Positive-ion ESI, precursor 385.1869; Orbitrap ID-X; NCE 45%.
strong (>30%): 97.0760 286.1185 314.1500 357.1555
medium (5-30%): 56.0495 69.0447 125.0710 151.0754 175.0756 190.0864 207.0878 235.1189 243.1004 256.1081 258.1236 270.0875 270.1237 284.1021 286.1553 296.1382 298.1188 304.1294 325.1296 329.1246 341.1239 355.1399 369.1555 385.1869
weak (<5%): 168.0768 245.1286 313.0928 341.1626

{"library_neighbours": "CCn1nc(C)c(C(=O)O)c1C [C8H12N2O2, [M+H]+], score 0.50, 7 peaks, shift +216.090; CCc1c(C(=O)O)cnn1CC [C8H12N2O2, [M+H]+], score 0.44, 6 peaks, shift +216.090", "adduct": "[M+H]+", "candidate_formulas": "C20H24N4O4 (-0.3 ppm), C12H26ClFN8O3 (-1.1 ppm), C14H30Cl2N6O2 (-2.9 ppm), C21H25FN4S (+3.2 ppm), C17H30F2O5S (+3.7 ppm); 41 CHNOPSFCl formulas within 5 ppm", "formula": "C20H24N4O4", "precursor_ion": "C20H25N4O4+", "neutral_losses": "C2H4 (ethylene) to 357.1555", "class": "Purines and purine derivatives", "smiles": "CCn1c(=O)c2c(nc(C=Cc3ccc(OC)c(OC)c3)n2C)n(CC)c1=O", "name": "Istradefylline"}
